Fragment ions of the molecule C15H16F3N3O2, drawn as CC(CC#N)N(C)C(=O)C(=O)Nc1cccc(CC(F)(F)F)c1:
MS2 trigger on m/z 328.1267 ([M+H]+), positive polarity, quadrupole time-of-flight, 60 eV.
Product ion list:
strong (>30%): 127.0355 109.0451 68.0498 [C4H6N+]
medium (5-30%): 176.0683 [C8H9F3N+] 174.0526 [C8H7F3N+] 159.0420 [C8H6F3+] 147.0383 139.0355 [C8H5F2+] 119.0293 [C8H4F+] 106.0655 [C7H8N+] 93.0582
CCS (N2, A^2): 172.6
